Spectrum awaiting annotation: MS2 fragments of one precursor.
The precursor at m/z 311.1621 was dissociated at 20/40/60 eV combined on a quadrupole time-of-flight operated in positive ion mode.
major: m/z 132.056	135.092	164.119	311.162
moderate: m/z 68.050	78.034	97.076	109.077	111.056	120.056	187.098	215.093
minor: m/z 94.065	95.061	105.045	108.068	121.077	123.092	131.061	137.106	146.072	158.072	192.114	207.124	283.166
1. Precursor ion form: [M+H]+
2. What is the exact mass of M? 310.1542
3. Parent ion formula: C16H19N6O+
4. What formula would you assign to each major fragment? 164.119 C9H14N3+, 135.092 C8H11N2+, 132.056 C7H6N3+, 78.034 C5H4N+, 68.050 C4H6N+
5. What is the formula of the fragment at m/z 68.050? C4H6N+
6. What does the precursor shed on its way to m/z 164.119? C7H5N3O
7. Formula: C16H18N6O
8. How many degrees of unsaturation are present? 11
9. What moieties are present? tertiary amine; pyridine; pyrazole
10. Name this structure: 3-(5-{[3-(3,5-dimethyl-1H-pyrazol-1-yl)azetidin-1-yl]methyl}-1,2,4-oxadiazol-3-yl)pyridine
11. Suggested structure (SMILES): Cc1cc(C)n(C2CN(Cc3nc(-c4cccnc4)no3)C2)n1
